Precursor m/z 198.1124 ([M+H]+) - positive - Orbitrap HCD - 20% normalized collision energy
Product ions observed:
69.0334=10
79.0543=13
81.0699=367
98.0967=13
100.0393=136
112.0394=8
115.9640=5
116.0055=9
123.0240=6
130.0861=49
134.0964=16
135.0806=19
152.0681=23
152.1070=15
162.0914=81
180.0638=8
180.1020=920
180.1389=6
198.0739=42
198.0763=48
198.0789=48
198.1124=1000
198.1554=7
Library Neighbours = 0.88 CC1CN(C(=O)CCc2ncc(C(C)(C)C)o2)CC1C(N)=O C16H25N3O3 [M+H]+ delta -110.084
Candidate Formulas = C10H15NO3 (-0.4 ppm), C8H17F2NS (+0.7 ppm), C5H16ClN5O (+4.0 ppm)
Formula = C10H15NO3
Fragments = 180.1020 C10H14NO2+; 162.0914 C10H12NO+
Smiles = CC(C)(C)c1cnc(CCC(=O)O)o1
